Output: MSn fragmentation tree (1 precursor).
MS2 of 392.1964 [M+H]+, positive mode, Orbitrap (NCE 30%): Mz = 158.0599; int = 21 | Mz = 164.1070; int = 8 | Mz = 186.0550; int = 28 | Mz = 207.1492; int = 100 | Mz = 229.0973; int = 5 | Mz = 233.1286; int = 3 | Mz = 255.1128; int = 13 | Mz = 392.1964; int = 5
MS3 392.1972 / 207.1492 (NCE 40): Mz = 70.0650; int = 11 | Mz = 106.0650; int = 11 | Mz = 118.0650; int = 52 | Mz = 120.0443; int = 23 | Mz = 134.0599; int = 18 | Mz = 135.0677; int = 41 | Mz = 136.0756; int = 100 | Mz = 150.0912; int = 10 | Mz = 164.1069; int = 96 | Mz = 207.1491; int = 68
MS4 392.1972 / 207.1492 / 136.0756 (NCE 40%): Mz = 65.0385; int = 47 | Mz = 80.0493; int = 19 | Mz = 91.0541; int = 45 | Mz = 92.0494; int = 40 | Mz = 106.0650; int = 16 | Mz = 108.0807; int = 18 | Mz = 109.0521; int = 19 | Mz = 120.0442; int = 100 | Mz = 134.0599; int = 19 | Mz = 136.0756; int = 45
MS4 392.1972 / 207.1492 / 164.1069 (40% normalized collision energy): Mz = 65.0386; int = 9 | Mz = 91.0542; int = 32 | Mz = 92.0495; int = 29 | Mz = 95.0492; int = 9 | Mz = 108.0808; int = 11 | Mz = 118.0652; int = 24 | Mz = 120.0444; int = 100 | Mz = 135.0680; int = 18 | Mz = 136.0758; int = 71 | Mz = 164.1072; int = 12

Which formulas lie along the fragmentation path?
C23H26N3O3+, minus C11H7NO2 gives C12H19N2O+, minus C4H9N gives C8H10NO+
C23H26N3O3+, minus C11H7NO2 gives C12H19N2O+, minus C2H5N gives C10H14NO+
{"formula": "C23H25N3O3", "smiles": "CCOc1ccccc1N1CCN(C(=O)Cc2cc3ccccc3c(=O)[nH]2)CC1"}
